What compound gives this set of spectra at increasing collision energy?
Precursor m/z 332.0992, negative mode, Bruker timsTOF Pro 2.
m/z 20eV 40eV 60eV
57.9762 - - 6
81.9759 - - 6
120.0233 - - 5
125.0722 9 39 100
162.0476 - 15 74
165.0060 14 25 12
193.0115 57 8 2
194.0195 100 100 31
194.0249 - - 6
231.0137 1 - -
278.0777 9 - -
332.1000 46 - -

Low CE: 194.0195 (C8H5FN3S-) most intense. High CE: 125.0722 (C6H9N2O-) most intense.
- Precursor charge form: [M-H]-
- Can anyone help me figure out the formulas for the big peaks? 194.0195 C8H5FN3S-; 162.0476 C8H5FN3-; 125.0722 C6H9N2O-
- Which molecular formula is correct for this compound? C15H16FN5OS
- Inferred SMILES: o1nc(CSc2nnc(-c3ccccc3F)[nH]2)nc1C(C)(C)C
